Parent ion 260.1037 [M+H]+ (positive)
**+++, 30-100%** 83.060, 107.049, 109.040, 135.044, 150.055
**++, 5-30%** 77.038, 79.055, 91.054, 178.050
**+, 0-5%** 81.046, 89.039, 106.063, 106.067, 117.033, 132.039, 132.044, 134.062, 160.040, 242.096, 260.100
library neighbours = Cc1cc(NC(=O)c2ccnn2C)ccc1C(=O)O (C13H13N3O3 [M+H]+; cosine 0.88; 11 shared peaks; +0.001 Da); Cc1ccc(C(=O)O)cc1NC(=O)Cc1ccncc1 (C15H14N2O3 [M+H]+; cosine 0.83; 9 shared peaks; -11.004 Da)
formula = C13H13N3O3
fragments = 178.050 C9H8NO3+; 150.055 C8H8NO2+; 135.044 C8H7O2+; 109.040 C5H5N2O+; 107.049 C7H7O+; 83.060 C4H7N2+; 79.055 C6H7+; 77.038 C6H5+
name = 3-methyl-4-(1-methyl-1H-pyrazole-5-amido)benzoic acid
smiles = Cc1cc(C(=O)O)ccc1NC(=O)c1ccnn1C
instrument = Bruker timsTOF Pro 2
collision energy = 40 eV
ccs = 165.6
